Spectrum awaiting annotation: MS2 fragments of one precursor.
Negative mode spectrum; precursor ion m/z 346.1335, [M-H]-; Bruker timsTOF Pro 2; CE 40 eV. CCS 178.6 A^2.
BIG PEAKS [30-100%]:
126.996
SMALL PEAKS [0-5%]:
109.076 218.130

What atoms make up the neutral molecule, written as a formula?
C18H22ClN3O2
Proposed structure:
Cc1n[nH]c(C)c1CC(=O)N1CCCC(Oc2ccccc2Cl)C1
State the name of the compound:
1-[3-(2-chlorophenoxy)piperidin-1-yl]-2-(3,5-dimethyl-1H-pyrazol-4-yl)ethan-1-one
